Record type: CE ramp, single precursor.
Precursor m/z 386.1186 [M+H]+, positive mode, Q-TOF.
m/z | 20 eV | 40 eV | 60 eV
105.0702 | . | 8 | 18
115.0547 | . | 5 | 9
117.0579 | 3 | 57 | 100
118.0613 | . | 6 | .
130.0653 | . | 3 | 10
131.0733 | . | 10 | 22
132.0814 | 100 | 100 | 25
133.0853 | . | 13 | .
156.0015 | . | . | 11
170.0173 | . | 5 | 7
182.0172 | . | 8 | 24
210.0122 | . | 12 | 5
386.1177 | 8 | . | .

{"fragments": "130.0653 C9H8N+, 105.0702 C8H9+", "formula": "C19H17ClFN5O", "smiles": "Cc1c(C(=O)NCc2ccc3c(c2)CNC3)nnn1-c1ccc(Cl)cc1F"}
